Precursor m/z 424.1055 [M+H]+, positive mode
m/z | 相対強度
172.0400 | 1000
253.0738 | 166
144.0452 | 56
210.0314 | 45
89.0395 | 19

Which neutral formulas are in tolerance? C18H16F3N5O2S (+1.3 ppm), C12H26NO11PS (+4.3 ppm), C23H21NO3S2 (+4.6 ppm), C15H17N7O6S (+5.0 ppm), C14H20F2N5O4PS (+9.6 ppm); 221 CHNOPSFCl formulas within 10 ppm. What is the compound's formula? C18H16F3N5O2S. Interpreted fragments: 253.0738 C8H12F3N4S+; 210.0314 C6H7F3N3S+. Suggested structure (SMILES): O=C(c1c[nH]c(=O)c2ccccc12)N1CCCN(c2nnc(C(F)(F)F)s2)CC1. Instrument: Bruker timsTOF Pro 2. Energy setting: 40 eV. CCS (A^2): 187.8.
